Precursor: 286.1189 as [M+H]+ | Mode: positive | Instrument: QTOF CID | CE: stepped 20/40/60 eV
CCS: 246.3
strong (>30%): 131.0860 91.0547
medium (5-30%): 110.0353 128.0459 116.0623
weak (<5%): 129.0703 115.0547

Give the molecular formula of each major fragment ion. 131.0860 C10H11+, 110.0353 C4H4N3O+, 91.0547 C7H7+
Formula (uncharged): C15H15N3O3
Name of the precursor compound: 4-(1,2,3,4-tetrahydronaphthalene-1-amido)-1H-pyrazole-3-carboxylic acid
Candidate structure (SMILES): O=C(O)c1n[nH]cc1NC(=O)C1CCCc2ccccc21
